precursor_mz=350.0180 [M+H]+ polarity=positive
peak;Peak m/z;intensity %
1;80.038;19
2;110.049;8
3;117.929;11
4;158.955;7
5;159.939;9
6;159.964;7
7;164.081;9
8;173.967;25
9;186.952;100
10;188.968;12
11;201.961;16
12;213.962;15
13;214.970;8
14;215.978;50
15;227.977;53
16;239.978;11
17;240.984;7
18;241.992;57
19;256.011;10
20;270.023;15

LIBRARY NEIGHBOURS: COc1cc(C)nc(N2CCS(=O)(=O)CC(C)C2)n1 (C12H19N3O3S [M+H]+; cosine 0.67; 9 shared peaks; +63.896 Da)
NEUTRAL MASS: 349.0096
FORMULA: C11H16BrN3O3S
FRAGMENTS: 241.992 C8H9BrN3O+; 227.977 C7H7BrN3O+; 215.978 C6H7BrN3O+; 186.952 C5H4BrN2O+; 173.967 C4H5BrN3+
SMILES: COc1nc(N2CCS(=O)(=O)CC(C)C2)ncc1Br
NAME: 4-(5-bromo-4-methoxypyrimidin-2-yl)-6-methyl-1lambda6,4-thiazepane-1,1-dione
INSTRUMENT: Bruker timsTOF Pro 2
COLLISION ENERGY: 60 eV
CCS: 165.9
